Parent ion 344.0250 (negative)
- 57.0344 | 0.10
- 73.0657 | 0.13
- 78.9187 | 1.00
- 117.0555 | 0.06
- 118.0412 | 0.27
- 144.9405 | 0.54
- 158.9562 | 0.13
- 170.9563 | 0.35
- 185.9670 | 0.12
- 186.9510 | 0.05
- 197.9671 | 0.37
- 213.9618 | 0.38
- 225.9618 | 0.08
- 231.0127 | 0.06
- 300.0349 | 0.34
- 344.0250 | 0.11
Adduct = [M-H]-
Formula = C12H16BrN3O4
Fragments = 213.9618 C6H5BrN3O-, 144.9405 C3H2BrN2-, 78.9187 Br-
Smiles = CC(C)(C)OC(=O)N1CCn2c(nc(Br)c2C(=O)O)C1
Instrument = Orbitrap ID-X, MSn scans merged into one pseudo-MS2
Collision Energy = stepped or merged NCE 15/20/40/60
